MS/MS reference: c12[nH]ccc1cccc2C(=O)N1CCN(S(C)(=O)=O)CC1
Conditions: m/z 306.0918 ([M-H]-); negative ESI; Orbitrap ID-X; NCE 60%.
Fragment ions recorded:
m/z,RelativeIntensity
41.9980,38.5
63.9619,4.9
78.9727,10.5
78.9853,4.4
93.9962,49.5
116.0499,100.0
141.0452,18.5
158.0604,6.8
159.0556,19.5
173.0712,4.2
185.0712,26.0
228.1134,9.0
